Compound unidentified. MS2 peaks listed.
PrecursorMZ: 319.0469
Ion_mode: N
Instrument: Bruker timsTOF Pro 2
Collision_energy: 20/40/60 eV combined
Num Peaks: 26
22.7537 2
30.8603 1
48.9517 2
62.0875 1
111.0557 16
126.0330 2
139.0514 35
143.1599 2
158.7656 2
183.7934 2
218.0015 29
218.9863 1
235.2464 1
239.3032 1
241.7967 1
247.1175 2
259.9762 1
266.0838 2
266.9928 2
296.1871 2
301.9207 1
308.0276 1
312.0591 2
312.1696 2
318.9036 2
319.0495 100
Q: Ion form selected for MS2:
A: [M-H]-
Q: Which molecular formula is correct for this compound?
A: C13H12ClF3N2O2
Q: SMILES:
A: FC(F)(F)c1cc(Cl)cc(C(=O)NCC(=O)NCC=C)c1
Q: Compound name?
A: 2-{[3-chloro-5-(trifluoromethyl)phenyl]formamido}-N-(prop-2-en-1-yl)acetamide
